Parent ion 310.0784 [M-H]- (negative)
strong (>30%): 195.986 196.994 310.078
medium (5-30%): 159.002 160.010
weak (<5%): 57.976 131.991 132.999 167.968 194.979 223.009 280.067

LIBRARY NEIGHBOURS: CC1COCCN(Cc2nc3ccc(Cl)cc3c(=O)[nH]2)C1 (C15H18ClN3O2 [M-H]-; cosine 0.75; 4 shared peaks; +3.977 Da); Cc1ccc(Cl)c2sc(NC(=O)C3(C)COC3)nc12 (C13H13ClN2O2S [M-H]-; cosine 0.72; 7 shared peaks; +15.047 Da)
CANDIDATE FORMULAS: C10H8F3N9 (+0.6 ppm), C14H18ClN3OS (-0.8 ppm), C11H13N5O6 (-2.9 ppm); 26 CHNOPSFCl formulas within 5 ppm
FORMULA: C14H18ClN3OS
FRAGMENTS: 280.067 C13H15ClN3S-, 196.994 C8H6ClN2S-, 160.010 C8H4N2S-, 159.002 C8H3N2S-
SMILES: Cc1cc(Cl)cc2sc(NCCN3CCOCC3)nc12
INSTRUMENT: Orbitrap ID-X, MSn scans merged into one pseudo-MS2
COLLISION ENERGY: merged NCE 20/40/45/60
